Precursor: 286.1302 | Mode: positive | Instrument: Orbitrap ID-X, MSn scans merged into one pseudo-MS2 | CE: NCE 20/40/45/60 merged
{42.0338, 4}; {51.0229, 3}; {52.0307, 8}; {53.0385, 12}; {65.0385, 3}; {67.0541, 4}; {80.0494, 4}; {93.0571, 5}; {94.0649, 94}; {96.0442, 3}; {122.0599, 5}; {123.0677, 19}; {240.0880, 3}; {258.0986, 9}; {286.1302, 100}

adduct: [M+H]+
formula: C14H15N5O2
rdbe: 10
smiles: CCn1ncc2ncn(Cc3ccn(C)c(=O)c3)c(=O)c21
